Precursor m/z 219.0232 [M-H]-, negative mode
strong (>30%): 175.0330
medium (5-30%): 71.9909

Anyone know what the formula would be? C10H8N2O2S. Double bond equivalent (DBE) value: 8. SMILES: Nc1c(-c2ccccc2)nsc1C(=O)O. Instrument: Orbitrap ID-X. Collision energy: NCE 15%.
